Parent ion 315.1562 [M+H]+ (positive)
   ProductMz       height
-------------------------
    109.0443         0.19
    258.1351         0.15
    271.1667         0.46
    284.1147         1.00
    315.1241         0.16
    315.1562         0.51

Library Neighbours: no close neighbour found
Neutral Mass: 314.1491
Formula: C15H18N6O2
Fragments: 284.1147 C14H14N5O2+, 271.1667 C14H19N6+
Smiles: Cn1c(=O)cc(N2CC3CN(c4ccncn4)CC3C2)[nH]c1=O
Instrument: Orbitrap ID-X
Collision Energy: NCE 30%
